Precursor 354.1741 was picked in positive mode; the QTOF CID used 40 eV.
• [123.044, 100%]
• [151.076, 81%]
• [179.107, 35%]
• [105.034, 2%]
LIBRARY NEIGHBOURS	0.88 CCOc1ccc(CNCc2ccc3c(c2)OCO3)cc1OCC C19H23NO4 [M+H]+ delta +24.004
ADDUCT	[M+H]+
NEUTRAL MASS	353.1661
CANDIDATE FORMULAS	C18H27NO4S (+2.1 ppm), C16H29F2NOS2 (+2.7 ppm), C19H20FN5O (+4.6 ppm), C12H28N5O3PS (+5.0 ppm), C14H23N7O2S (+9.7 ppm); 45 CHNOPSFCl formulas within 10 ppm
FORMULA	C18H27NO4S
FRAGMENTS	179.107 C11H15O2+, 151.076 C9H11O2+
SMILES	CCOc1ccc(CN2CCC3CCC(C2)S3(=O)=O)cc1OCC
